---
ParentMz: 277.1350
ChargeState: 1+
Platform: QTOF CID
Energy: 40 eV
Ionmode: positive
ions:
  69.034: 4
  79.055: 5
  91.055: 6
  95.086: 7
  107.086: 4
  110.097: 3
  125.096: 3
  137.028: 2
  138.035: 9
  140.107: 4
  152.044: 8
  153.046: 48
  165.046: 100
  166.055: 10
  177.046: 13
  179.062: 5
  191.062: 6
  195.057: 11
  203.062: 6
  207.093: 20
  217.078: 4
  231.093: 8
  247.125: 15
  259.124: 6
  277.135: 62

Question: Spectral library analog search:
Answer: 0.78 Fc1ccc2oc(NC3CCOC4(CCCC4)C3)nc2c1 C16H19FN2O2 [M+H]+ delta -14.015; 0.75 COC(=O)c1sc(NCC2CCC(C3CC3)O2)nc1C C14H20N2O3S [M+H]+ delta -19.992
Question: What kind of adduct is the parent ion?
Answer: [M+H]+
Question: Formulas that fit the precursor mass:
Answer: C6H19F2N6O2P (+0.7 ppm), C15H17FN2O2 (+1.1 ppm), C10H18ClFN6 (+4.2 ppm); 18 CHNOPSFCl formulas within 10 ppm
Question: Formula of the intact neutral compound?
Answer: C15H17FN2O2
Question: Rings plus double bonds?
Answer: 8
Question: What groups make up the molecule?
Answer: benzene ring, pyrrolidine, aryl fluoride
Question: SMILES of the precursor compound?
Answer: CC1(C)CN(c2nc3c(F)cccc3o2)C2COCC21
Question: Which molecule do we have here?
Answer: rac-2-[(3aR,6aS)-3,3-dimethyl-hexahydro-1H-furo[3,4-b]pyrrol-1-yl]-4-fluoro-1,3-benzoxazole
